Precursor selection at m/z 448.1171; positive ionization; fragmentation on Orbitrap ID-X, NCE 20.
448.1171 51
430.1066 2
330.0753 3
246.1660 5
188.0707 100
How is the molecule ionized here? [M+H]+
Formulas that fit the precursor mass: C23H18ClN5O3 (0.0 ppm), C16H25F3NO6PS (+1.3 ppm), C12H21Cl2F2N9O3 (-3.2 ppm), C17H18F4N5O3P (+3.3 ppm), C22H15F2N7S (+4.6 ppm); 140 CHNOPSFCl formulas within 5 ppm
Elemental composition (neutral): C23H18ClN5O3
Formula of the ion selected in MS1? C23H19ClN5O3+
Note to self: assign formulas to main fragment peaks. 188.0707 C11H10NO2+
Unsaturation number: 17
Assigned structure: O=C(NCCn1ncc2c(=O)n(Cc3cccc(Cl)c3)cnc21)c1cc2ccccc2o1
